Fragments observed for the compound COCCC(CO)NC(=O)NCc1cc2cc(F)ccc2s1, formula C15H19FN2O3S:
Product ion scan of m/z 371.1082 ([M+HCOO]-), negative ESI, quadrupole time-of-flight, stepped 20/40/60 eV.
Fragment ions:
- dominant [>30%]: 151.002 [C8H4FS-], 325.103 [C15H18FN2O3S-]
- intermediate [5-30%]: 144.067 [C6H10NO3-], 180.029 [C9H7FNS-], 206.007
CCS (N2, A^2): 189.4
